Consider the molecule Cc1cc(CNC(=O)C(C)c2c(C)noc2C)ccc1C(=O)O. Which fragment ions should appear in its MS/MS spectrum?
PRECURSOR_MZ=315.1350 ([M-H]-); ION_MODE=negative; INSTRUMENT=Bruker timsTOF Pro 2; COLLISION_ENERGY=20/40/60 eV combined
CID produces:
strong (>30%): 83.0508 271.1454 315.1355
medium (5-30%): 106.0668 118.0669 124.0772 167.0826
weak (<5%): 146.0608
